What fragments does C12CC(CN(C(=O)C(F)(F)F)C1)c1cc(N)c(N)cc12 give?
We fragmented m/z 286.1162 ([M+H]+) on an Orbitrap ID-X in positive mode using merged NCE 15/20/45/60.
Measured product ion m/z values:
286.1161 100, 156.0806 33, 129.0696 17, 158.0837 9, 144.0806 8, 173.1073 8, 269.0897 7, 142.0650 7, 128.0619 3, 145.0759 2, 130.0650 2
